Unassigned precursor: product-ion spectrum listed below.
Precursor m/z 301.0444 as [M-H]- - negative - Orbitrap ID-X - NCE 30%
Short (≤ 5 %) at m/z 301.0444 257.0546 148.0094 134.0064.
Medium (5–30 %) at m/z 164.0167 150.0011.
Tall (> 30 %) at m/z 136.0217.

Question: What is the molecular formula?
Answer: C15H11FN2O2S
Question: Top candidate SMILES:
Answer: O=C(Cn1c(=O)sc2ccccc21)Nc1cccc(F)c1
